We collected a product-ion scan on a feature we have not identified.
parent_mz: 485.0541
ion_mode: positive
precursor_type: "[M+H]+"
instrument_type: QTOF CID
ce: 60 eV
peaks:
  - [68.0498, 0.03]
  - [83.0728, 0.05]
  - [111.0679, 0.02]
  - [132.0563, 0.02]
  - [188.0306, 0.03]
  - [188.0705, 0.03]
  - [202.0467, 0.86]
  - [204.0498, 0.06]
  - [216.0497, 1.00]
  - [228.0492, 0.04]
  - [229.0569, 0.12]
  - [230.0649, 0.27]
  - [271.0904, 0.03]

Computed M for [M+H]+: 485.0541 - 1.0073 = 484.0468
Elemental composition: C18H16BrF3N6O2, -0.4 ppm, RDBE 12.
Annotated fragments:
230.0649 C8H7F3N5+, loss of C10H10BrNO2
228.0492 C8H5F3N5+, loss of C10H12BrNO2
216.0497 C7H5F3N5+, loss of C11H12BrNO2
204.0498 C6H5F3N5+, loss of C12H12BrNO2
83.0728 C5H9N+, loss of C13H8BrF3N5O2
This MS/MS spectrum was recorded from c1(N2CCN(C(=O)COc3ccc(Br)cc3)CC2)cc(C(F)(F)F)nc2ncnn12, which has the formula C18H16BrF3N6O2.
